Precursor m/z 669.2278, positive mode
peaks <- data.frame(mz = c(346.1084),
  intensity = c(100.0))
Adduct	[2M+Na]+
Neutral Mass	323.1191
Formula	C16H21NO4S
Rdbe	7
Instrument	Bruker timsTOF Pro 2
Collision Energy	60 eV
Ccs	254.2
